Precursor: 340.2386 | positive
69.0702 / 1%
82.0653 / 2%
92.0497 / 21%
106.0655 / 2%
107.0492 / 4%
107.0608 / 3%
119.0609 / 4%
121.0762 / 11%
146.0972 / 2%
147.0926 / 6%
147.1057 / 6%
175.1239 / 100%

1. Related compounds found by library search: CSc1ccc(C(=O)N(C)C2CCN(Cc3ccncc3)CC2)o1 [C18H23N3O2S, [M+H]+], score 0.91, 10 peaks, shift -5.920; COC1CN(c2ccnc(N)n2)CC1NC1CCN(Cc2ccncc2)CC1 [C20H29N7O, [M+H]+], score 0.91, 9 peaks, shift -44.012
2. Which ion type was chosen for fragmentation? [M+H]+
3. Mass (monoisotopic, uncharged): 339.2311
4. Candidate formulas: C21H29N3O (+0.8 ppm), C11H27F2N9O (+1.9 ppm), C13H33N5O3S (+2.7 ppm), C15H34ClN3O3 (+7.2 ppm), C17H35ClFNO2 (-8.0 ppm); 18 CHNOPSFCl formulas within 10 ppm
5. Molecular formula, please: C21H29N3O
6. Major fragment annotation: 175.1239 C11H15N2+, 147.1057 C10H13N+, 147.0926 C9H11N2+, 121.0762 C7H9N2+, 119.0609 C7H7N2+, 107.0492 C7H7O+, 92.0497 C6H6N+
7. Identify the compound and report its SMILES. CC(CCc1ccc(O)cc1)NC1CCN(Cc2ccncc2)CC1
8. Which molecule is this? 4-[3-({1-[(pyridin-4-yl)methyl]piperidin-4-yl}amino)butyl]phenol
9. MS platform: Bruker timsTOF Pro 2
10. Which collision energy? 40 eV
11. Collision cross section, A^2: 177.8
